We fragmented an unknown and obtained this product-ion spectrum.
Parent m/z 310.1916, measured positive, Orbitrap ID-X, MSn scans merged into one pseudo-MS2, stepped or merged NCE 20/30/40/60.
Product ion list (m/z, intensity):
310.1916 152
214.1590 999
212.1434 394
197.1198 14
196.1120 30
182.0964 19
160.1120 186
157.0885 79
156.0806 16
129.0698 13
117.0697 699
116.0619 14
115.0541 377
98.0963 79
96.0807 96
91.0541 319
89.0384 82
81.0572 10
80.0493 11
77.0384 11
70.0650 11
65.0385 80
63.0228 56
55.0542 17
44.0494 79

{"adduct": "[M+H]+", "neutral_mass": "309.1841", "formula": "C19H23N3O", "smiles": "c1cnc(OCC2CCCN(C3Cc4ccccc4C3)C2)nc1"}
